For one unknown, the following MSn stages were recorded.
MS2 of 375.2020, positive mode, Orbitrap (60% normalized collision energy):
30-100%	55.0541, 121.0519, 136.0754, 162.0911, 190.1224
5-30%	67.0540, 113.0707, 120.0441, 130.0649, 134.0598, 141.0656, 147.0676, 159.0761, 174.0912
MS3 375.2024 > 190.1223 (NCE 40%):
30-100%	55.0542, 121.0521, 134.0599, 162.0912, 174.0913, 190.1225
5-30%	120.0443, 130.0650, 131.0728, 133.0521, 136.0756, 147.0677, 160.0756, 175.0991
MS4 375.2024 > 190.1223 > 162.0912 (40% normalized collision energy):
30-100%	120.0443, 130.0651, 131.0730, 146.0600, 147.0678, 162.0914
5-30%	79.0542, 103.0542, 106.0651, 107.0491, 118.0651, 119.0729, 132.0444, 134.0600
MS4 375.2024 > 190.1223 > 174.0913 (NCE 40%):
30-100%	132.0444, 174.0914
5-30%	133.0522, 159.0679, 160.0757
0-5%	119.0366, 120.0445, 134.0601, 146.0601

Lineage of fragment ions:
C19H27N4O4+ -(C7H11N3O3)-> C12H16NO+ -(C2H4)-> C10H12NO+
C19H27N4O4+ -(C7H11N3O3)-> C12H16NO+ -(CH4)-> C11H12NO+
Which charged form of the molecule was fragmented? [M+H]+. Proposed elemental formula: C19H26N4O4. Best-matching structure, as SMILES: COc1ccccc1N1CCC(NC(=O)CN2C(=O)NC(C)(C)C2=O)CC1.
